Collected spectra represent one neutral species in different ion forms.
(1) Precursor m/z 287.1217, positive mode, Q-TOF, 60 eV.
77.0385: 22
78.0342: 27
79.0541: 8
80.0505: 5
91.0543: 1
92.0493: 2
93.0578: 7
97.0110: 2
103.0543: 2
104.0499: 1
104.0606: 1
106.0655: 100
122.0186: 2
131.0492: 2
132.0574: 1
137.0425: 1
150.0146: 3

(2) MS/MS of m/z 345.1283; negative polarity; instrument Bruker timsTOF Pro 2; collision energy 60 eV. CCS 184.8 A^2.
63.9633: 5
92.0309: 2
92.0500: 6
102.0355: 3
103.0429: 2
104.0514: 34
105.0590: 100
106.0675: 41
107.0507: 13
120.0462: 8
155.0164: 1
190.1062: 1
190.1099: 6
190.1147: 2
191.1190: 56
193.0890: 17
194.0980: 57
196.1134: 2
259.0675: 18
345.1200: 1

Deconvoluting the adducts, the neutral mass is 286.1144 from 287.1217 as [M+H]+, 286.1144 from 345.1283 as [M+CH3COO]-.
{"formula": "C16H18N2OS", "fragments": "from the [M+H]+ precursor, 106.0655 C7H8N+; 93.0578 C6H7N+; 80.0505 C5H6N+; 78.0342 C5H4N+; 77.0385 C6H5+", "name": "2-(5-methylthiophen-2-yl)-N-[2-(pyridin-3-yl)ethyl]cyclopropane-1-carboxamide", "smiles": "Cc1ccc(C2CC2C(=O)NCCc2cccnc2)s1"}
